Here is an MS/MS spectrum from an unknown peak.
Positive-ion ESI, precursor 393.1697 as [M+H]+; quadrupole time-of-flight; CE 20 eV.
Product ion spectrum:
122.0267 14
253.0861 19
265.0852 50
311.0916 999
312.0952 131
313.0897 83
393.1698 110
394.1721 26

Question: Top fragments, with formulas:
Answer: 311.0916 C10H19N2O7S+; 265.0852 C9H17N2O5S+
Question: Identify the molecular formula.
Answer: C16H28N2O7S
Question: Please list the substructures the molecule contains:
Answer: carboxylic acid; amide; sulfonamide; morpholine
Question: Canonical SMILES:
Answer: C1C(CN(CC(=O)O)S(C)(=O)=O)OCCN1C(=O)COC1CCCCC1
